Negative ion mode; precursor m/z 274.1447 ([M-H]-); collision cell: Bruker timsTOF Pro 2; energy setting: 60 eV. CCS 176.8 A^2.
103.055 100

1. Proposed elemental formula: C16H21NO3
2. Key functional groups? carboxylic acid, amide, benzene ring, pyrrolidine
3. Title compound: 2-[3-(3-ethylpyrrolidin-1-yl)-3-oxopropyl]benzoic acid
4. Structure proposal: CCC1CCN(C(=O)CCc2ccccc2C(=O)O)C1
